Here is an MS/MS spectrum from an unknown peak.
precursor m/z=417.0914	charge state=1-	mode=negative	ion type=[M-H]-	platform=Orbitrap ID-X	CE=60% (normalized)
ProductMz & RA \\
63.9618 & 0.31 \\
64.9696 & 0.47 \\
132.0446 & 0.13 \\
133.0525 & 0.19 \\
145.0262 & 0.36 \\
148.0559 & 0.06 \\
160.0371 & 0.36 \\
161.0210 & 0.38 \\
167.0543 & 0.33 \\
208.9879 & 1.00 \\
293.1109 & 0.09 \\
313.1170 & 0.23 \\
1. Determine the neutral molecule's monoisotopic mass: 418.0997
2. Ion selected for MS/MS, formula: C18H20F3N2O2S2-
3. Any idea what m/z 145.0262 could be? C7H4F3-
4. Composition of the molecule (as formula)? C18H21F3N2O2S2
5. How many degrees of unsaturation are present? 8
6. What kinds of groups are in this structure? tertiary amine, sulfonamide, benzene ring, piperidine, thiophene, trifluoromethyl
7. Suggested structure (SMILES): O=S(=O)(NCCN1CCC(c2cccs2)CC1)c1ccc(C(F)(F)F)cc1
